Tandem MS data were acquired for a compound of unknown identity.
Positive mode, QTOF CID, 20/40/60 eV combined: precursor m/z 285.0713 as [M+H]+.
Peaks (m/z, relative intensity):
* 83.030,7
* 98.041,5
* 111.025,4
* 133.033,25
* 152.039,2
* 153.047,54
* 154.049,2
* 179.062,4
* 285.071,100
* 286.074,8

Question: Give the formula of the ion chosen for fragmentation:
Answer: C12H14FN2O3S+
Question: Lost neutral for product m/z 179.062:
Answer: C3H6O2S
Question: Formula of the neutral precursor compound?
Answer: C12H13FN2O3S
Question: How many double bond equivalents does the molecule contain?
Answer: 7
Question: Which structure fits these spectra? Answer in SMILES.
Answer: CC1CS(=O)(=O)CC1Nc1nc2ccc(F)cc2o1
